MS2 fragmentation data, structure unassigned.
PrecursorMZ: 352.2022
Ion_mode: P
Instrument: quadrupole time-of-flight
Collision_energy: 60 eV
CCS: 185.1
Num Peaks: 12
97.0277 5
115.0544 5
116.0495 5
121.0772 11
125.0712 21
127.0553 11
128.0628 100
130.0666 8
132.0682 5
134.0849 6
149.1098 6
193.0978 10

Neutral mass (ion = [M+H]+): 352.2022 - 1.0073 = 351.1949 Da.
formula_candidates=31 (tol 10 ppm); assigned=C21H25N3O2; error=+0.7 ppm; rdbe=11
Formulas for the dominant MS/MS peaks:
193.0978 C10H13N2O2+, loss of C11H13N
128.0628 C10H8+, loss of C11H18N3O2
127.0553 C10H7+, loss of C11H19N3O2
125.0712 C6H9N2O+, loss of C15H17NO
121.0772 C7H9N2+, loss of C14H17NO2
We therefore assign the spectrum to CCn1ccnc1C1OCCC1C(=O)N1Cc2ccccc2C2(CC2)C1, a compound of formula C21H25N3O2.
